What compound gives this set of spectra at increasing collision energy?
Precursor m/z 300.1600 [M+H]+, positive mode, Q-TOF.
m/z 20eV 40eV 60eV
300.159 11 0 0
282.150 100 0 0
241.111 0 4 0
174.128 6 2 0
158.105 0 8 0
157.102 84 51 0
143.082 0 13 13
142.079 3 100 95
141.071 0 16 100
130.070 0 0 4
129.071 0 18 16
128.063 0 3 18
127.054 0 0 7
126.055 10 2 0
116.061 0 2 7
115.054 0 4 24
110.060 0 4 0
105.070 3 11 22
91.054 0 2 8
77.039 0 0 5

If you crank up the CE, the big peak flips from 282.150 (C18H20NO2+) to 141.071 (C11H9+).
1. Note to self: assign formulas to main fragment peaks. 282.150 C18H20NO2+, 157.102 C12H13+, 142.079 C11H10+, 141.071 C11H9+, 129.071 C10H9+, 128.063 C10H8+, 115.054 C9H7+, 105.070 C8H9+
2. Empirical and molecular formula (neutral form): C18H21NO3
3. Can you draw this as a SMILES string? Cc1ccc(C23CC2CN(C(=O)C2CCC2C(=O)O)C3)cc1
